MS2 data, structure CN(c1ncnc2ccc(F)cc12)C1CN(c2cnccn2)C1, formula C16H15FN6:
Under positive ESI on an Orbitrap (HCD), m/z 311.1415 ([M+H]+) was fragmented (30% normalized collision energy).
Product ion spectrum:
BIG PEAKS (>30%): [134.071 [C7H8N3+] 163.066 204.093 [C11H11FN3+] 311.142 [C16H16FN6+]]
MID-SIZE PEAKS (5-30%): [106.040 [C5H4N3+] 163.098 [C8H11N4+] 178.077 [C9H9FN3+] 216.093 [C12H11FN3+]]
